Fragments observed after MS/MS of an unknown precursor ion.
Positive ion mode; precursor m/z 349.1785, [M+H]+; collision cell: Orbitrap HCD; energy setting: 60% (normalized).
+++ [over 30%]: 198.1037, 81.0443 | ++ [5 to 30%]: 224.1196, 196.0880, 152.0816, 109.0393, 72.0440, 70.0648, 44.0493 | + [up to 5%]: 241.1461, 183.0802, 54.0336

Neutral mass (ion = [M+H]+): 349.1785 - 1.0073 = 348.1712 Da.
Taking C16H21FN6O2 from the 25 candidates at 5 ppm (+0.6 ppm error, RDBE 9).
Fragment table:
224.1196 C11H15FN3O+, loss of C5H7N3O
198.1037 C9H13FN3O+, loss of C7H9N3O
196.0880 C9H11FN3O+, loss of C7H11N3O
152.0816 C7H10N3O+, loss of C9H12FN3O
109.0393 C5H5N2O+, loss of C11H17FN4O
81.0443 C4H5N2+, loss of C12H17FN4O2
72.0440 C3H6NO+, loss of C13H16FN5O
Note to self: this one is CC(C)c1nc(N2CCN(C(=O)Cn3cccn3)CC2)[nH]c(=O)c1F, C16H21FN6O2.
